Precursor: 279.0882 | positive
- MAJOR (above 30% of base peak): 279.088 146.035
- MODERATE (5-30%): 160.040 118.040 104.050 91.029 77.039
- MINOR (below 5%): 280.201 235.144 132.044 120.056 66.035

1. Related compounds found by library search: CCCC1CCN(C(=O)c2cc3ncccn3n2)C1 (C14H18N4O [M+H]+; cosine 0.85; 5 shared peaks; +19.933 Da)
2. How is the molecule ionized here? [M+H-NH3]+
3. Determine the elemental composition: C15H13N5O2
4. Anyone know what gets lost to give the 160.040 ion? C6H5N3
5. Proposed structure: Cc1cccc(NC(=O)c2cn3cccnc3n2)c1C(N)=O
6. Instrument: Bruker timsTOF Pro 2
7. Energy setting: 20/40/60 eV combined
8. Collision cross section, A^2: 166.2
